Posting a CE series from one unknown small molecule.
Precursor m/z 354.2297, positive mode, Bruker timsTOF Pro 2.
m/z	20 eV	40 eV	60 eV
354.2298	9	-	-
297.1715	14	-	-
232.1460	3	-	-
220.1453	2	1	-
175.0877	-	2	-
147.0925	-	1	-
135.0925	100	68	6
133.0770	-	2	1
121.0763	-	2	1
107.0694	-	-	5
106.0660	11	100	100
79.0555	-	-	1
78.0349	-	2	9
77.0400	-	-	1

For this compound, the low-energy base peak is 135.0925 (C8H11N2+) and the high-energy base peak is 106.0660 (C7H8N+).
1. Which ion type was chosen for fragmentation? [M+H]+
2. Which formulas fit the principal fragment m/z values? 297.1715 C17H21N4O+; 135.0925 C8H11N2+; 106.0660 C7H8N+
3. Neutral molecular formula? C20H27N5O
4. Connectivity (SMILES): CC(NCC1CCC(=O)N(C2CC2)C1c1cnn(C)c1)c1ccccn1
